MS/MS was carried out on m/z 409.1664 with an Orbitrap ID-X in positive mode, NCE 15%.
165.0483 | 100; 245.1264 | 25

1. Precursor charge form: [M+H]+
2. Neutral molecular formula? C20H23F3N4S
3. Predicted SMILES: Cc1cc(C)nc(NC(=S)N2CCN(Cc3ccc(C(F)(F)F)cc3)CC2)c1
